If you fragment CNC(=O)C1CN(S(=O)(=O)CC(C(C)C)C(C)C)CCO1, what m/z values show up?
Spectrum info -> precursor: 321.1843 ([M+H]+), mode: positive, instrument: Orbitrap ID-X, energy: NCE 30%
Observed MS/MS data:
|Mass|int %|Annotation|
|:-:|:-:|:-:|
|41.038|3|C3H5+|
|43.054|3|C3H7+|
|44.049|4|C2H6N+|
|57.070|87|C4H9+|
|71.049|3|C4H7O+|
|71.085|20|C5H11+|
|86.060|24|C4H8NO+|
|114.055|3|C5H8NO2+|
|137.059|7||
|145.097|100|C6H13N2O2+|
|223.144|2||
|321.184|2|C14H29N2O4S+|
